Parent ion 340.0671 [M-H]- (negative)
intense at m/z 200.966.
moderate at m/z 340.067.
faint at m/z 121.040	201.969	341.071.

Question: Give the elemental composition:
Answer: C14H20BrN3O2
Question: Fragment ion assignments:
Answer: 200.966 C6H6BrN2O-; 121.040 C6H5N2O-
Question: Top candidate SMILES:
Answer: C(NC(=O)Nc1cc(=O)n(C)cc1Br)C1(C(C)C)CC1
Question: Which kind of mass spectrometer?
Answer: Bruker timsTOF Pro 2
Question: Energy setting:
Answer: 20 eV
Question: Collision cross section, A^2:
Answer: 178.2
